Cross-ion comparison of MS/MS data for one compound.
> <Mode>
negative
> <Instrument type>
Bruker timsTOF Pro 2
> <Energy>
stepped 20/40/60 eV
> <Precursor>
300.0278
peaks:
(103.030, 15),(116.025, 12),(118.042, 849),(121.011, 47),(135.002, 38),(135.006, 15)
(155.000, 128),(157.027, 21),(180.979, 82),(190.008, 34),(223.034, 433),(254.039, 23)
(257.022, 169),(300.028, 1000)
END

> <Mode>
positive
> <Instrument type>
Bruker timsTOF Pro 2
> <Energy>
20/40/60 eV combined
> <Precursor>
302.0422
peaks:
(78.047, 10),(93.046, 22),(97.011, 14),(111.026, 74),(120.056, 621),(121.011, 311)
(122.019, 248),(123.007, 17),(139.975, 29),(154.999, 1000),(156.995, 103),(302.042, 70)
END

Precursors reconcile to 301.0351 from 300.0278 as [M-H]-; 301.0349 from 302.0422 as [M+H]+.
{"formula": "C14H11N3OS2", "fragments": "from the [M+H]+ precursor, 154.999 C7H7S2+; 122.019 C7H6S+; 121.011 C7H5S+; 120.056 C6H6N3+; 111.026 C6H7S+", "smiles": "c1cncc(C#N)c1NC(=O)C1SCCc2sccc21"}
